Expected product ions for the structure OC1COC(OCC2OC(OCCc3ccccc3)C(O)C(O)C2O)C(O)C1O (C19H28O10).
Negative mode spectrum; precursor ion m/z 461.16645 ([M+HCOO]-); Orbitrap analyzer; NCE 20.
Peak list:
[149.04552]=100[C5H9O5-] [89.02434]=51[C3H5O3-] [131.03494]=49[C5H7O4-] [44.99802]=36[CHO2-] [191.05576]=35[C7H11O6-] [415.15854]=30[C19H27O10-] [101.02438]=24[C4H5O3-] [179.05585]=22[C6H11O6-] [71.01376]=12[C3H3O2-] [119.03497]=10[C4H7O4-] [311.09668]=9[C11H19O10-] [113.02444]=9[C5H5O3-] [59.01376]=9[C2H3O2-] [251.07608]=6[C9H15O8-] [161.04558]=5[C6H9O5-] [461.16376]=5 [143.03503]=4[C6H7O4-] [221.06609]=4[C8H13O7-] [283.11679]=3 [293.08621]=2[C11H17O9-]
